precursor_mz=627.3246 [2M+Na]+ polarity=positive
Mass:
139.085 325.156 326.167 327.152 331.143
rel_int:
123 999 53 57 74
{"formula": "C14H26N2O3S", "fragments": "139.085 C5H12N2NaO+", "rdbe": "3", "smiles": "CCNC(=O)C(C)NS(=O)(=O)CC12CCC(CC1)CC2", "instrument": "Bruker timsTOF Pro 2", "collision_energy": "60 eV", "ccs": "250.8"}
